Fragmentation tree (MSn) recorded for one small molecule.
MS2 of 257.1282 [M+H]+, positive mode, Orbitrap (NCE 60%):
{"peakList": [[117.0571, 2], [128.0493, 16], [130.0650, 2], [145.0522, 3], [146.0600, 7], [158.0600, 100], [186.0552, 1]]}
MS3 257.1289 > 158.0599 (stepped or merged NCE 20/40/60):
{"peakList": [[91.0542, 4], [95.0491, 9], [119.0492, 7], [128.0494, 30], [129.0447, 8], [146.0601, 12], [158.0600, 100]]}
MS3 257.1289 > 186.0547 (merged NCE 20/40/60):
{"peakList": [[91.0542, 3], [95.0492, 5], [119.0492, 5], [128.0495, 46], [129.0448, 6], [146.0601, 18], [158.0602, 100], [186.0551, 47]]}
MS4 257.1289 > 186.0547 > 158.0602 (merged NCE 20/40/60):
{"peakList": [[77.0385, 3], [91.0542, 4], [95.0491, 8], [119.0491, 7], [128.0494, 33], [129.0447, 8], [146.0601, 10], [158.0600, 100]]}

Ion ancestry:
C15H17N2O2+ -(C5H9NO)-> C10H8NO+
C15H17N2O2+ -(C4H9N)-> C11H8NO2+ -(CO)-> C10H8NO+
formula: C15H16N2O2
smiles: CC1CN(C(=O)COc2cccc3cccnc23)C1
